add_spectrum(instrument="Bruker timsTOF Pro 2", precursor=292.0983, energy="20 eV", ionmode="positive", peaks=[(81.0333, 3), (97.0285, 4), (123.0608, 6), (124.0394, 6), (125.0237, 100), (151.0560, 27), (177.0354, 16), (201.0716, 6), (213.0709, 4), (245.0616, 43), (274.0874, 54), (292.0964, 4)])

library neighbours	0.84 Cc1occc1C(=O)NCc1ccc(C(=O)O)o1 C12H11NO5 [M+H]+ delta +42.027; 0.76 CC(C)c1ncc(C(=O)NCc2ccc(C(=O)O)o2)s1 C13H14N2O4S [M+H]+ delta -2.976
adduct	[M+H]+
formula	C15H14FNO4
fragments	274.0874 C15H13FNO3+; 151.0560 C9H8FO+; 125.0237 C6H5O3+
neutral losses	H2O (water) to 274.0874
groups	carboxylic acid; amide; benzene ring; furan; aryl fluoride
smiles	O=C(CCc1cccc(F)c1)NCc1ccc(C(=O)O)o1
